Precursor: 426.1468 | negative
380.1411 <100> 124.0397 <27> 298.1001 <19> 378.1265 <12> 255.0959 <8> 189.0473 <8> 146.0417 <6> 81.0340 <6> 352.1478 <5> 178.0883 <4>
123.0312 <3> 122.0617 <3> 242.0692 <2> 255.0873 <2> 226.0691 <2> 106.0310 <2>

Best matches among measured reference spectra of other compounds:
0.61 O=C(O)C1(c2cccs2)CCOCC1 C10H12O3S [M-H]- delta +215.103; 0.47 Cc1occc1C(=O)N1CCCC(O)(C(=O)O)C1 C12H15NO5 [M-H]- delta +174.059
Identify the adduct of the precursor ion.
[M+HCOO]-
Exact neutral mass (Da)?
381.1489
Which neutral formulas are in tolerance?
C21H20FN3O3 (-0.7 ppm), C12H27Cl2F2N5O2 (-6.3 ppm), C17H26ClF2NO4 (-8.5 ppm); 96 CHNOPSFCl formulas within 10 ppm
Molecular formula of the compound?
C21H20FN3O3
Which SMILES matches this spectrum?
Cc1occc1C(=O)NC1CCN(C(=O)c2cnc3ccc(F)cc3c2)CC1
Instrument:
Bruker timsTOF Pro 2
Collision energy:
40 eV
CCS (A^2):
203.1
